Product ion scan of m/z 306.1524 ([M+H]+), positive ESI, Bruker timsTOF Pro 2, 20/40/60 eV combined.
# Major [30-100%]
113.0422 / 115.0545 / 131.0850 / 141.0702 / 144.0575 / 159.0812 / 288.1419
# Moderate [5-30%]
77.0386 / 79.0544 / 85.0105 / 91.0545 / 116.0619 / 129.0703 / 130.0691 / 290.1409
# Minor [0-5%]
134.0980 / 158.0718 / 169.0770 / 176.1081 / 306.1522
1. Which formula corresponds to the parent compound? C17H23NO2S
2. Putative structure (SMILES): c1ccc(C)c(C2CC2C(=O)NCC2(O)CCSCC2)c1
3. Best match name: N-[(4-hydroxythian-4-yl)methyl]-2-(2-methylphenyl)cyclopropane-1-carboxamide
